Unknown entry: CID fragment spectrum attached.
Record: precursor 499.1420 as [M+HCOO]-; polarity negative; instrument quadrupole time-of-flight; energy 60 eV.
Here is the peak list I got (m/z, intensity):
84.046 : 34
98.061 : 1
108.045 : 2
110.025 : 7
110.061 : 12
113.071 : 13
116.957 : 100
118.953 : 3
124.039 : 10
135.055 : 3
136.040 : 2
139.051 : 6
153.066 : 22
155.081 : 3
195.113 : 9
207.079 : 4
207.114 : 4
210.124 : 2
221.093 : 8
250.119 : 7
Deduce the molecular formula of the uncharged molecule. C20H27ClN4O4S
Structural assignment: O=C(CCN1CCCC1=O)NCCNC(=O)C1CCCN(C(=O)c2cc(Cl)cs2)C1
